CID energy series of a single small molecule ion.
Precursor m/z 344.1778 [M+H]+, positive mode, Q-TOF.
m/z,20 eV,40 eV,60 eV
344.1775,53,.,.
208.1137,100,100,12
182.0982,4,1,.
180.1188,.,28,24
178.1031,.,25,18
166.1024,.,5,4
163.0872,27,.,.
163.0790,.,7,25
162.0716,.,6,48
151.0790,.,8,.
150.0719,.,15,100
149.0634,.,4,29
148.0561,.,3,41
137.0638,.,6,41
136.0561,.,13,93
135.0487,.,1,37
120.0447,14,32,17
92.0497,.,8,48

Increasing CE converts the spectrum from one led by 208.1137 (C12H15FNO+) to one led by 150.0719 (C9H9FN+).
FORMULA	C19H22FN3O2
SMILES	Cc1cncc(C(=O)NC(C)c2cc(F)ccc2N2CCOCC2)c1
